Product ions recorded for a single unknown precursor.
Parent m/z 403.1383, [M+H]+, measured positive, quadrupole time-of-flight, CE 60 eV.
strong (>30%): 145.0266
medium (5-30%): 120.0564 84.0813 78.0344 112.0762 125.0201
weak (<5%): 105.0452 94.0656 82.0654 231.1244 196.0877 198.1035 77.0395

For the [M+H]+ case the neutral comes to 403.1383 - 1.0073 = 402.1310 Da.
168 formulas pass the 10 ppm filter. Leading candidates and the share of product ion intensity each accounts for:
C13H17F3N10S -0.1 ppm, 100%
C20H17F3N4O2 +1.6 ppm, 100%
C18H14N10O2 +2.2 ppm, 100%
Coverage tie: C20H17F3N4O2 and C18H14N10O2. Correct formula C20H17F3N4O2, mass error +1.6 ppm, RDBE 13.
Can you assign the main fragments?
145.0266 C7H4F3+, loss of C13H14N4O2
125.0201 C7H3F2+, loss of C13H15FN4O2
112.0762 C6H10NO+, loss of C14H8F3N3O
84.0813 C5H10N+, loss of C15H8F3N3O2; tetrahydropyridinium (piperidine type)
78.0344 C5H4N+, loss of C15H14F3N3O2
Proposed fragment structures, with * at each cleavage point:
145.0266 *Cc1cc(F)c(F)cc1F
112.0762 *C(=O)N1CCC(*)CC1
84.0813 *C1CCN(*)CC1
78.0344 *c1ccccn1
Our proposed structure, O=C(Cc1cc(F)c(F)cc1F)N1CCC(c2nc(-c3ccccn3)no2)CC1, matches the formula C20H17F3N4O2.
